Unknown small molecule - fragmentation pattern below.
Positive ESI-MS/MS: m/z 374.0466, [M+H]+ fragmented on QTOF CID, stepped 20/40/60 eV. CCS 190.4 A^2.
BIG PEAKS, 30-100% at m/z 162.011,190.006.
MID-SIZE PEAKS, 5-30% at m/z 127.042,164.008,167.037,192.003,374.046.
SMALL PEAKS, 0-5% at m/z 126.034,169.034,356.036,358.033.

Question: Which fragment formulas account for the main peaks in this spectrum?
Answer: 190.006 C10H5ClNO+; 162.011 C9H5ClN+; 127.042 C9H5N+
Question: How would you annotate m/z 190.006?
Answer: C10H5ClNO+
Question: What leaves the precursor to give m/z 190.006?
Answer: C8H9ClN2O
Question: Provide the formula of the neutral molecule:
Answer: C18H13Cl2N3O2
Question: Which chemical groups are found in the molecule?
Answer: amide, benzene ring, pyridine, aryl chloride
Question: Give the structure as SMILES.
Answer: CNC(=O)c1cc(NC(=O)c2cc(Cl)cc3cccnc23)ccc1Cl
